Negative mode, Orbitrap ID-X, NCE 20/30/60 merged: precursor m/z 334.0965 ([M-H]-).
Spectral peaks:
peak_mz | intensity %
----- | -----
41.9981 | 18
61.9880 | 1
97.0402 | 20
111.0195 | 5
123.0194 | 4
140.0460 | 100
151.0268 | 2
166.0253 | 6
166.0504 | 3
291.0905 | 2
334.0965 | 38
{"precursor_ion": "C16H17ClN3O3-", "formula": "C16H18ClN3O3", "smiles": "CCCC(C(=O)NCc1cc(=O)[nH]c(=O)[nH]1)c1ccc(Cl)cc1"}
